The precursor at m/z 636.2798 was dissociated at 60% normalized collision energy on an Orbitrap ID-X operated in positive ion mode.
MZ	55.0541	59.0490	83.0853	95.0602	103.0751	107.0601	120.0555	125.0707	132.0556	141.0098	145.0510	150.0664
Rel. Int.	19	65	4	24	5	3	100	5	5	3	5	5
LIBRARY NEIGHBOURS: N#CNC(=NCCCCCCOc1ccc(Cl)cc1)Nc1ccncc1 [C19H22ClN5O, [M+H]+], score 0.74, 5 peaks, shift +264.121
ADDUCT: [M]+
FORMULA: C30H43ClN5O8+
SMILES: COCCOCCOCCOCCOC(=O)OC[n+]1ccc(NC(=NCCCCCCOc2ccc(Cl)cc2)NC#N)cc1
NAME: Teglarinad
